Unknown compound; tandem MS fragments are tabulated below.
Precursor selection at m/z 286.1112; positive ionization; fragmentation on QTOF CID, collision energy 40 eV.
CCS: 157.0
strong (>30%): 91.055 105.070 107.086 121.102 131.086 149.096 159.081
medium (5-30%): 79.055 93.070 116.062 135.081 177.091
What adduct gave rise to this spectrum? [M+H]+. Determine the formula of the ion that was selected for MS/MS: C13H20NO4S+. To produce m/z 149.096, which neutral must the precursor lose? C3H7NO3S. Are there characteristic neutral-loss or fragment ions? 91.055 = benzyl/tropylium. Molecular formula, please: C13H19NO4S. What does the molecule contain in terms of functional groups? carboxylic acid, sulfonamide, benzene ring. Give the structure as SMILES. Cc1cc(C)c(S(=O)(=O)N(C)C)c(C)c1CC(=O)O.
